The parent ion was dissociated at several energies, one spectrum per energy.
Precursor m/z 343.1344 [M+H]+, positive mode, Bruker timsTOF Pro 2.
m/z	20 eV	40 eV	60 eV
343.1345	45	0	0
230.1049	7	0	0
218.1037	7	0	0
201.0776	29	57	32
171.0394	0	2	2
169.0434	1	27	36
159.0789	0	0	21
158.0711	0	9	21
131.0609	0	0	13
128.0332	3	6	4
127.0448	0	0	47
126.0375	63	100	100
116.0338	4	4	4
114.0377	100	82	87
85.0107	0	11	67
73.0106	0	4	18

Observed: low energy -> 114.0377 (C5H8NS+) base peak; high energy -> 126.0375 (C6H8NS+) base peak.
- Fragment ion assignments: 201.0776 C10H9N4O+, 169.0434 C7H9N2OS+, 158.0711 C9H8N3+, 131.0609 C8H7N2+, 127.0448 C6H9NS+, 126.0375 C6H8NS+, 114.0377 C5H8NS+
- Which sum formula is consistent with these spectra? C16H18N6OS
- Output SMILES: Cc1nc(C)c(CNC(=O)NCc2cccc(-n3cncn3)c2)s1
